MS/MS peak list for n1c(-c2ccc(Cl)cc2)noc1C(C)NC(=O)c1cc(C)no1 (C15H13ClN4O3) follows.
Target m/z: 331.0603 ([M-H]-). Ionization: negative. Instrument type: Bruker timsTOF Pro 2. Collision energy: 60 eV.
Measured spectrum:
ABUNDANT at m/z 111.026; 111.020.
LESS ABUNDANT at m/z 110.028; 106.040; 65.999; 65.015.
Ion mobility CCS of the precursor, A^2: 185.9
